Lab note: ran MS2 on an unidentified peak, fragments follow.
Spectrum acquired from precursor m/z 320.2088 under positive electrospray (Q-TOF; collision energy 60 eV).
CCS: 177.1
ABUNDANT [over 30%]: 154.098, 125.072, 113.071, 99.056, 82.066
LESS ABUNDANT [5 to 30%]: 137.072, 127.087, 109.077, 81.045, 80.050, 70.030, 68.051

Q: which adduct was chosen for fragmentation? [M+H]+
MONOISOTOPIC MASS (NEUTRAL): 319.2008
m/z 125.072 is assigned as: C6H9N2O+
From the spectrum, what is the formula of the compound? C16H25N5O2
What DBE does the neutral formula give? 7
Functional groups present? tertiary amine; urea; pyrazole
What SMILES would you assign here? CCn1cc(C2OCCC2CN2CC(N3CCNC3=O)C2)cn1
